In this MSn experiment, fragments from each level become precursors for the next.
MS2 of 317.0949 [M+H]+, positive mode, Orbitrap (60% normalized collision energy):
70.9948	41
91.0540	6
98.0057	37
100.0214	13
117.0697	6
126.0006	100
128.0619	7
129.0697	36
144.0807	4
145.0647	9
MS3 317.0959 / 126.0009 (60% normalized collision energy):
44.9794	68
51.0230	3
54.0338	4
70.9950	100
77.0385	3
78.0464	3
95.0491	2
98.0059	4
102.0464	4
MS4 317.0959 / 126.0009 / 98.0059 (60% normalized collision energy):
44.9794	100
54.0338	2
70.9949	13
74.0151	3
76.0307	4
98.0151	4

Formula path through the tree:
C16H17N2O3S+, minus C11H13NO2 gives C5H4NOS+, minus CO gives C4H4NS+
{"formula": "C16H16N2O3S", "smiles": "Cc1ncsc1C(=O)N1CC(C(=O)O)C(c2ccccc2)C1"}
